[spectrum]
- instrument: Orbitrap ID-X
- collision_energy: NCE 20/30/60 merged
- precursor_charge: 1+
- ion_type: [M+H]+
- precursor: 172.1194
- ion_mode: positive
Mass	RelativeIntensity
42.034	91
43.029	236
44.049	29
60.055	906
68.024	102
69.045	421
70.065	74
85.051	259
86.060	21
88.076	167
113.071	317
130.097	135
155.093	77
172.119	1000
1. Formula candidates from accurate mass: C6H13N5O (+0.7 ppm)
2. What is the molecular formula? C6H13N5O
3. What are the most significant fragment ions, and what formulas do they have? 113.071 C5H9N2O+; 69.045 C3H5N2+; 60.055 CH6N3+
4. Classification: Organic nitrogen compounds > Organonitrogen compounds > Guanidines
5. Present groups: guanidine, morpholine
6. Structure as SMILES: N=C(N=C(N)N)N1CCOCC1
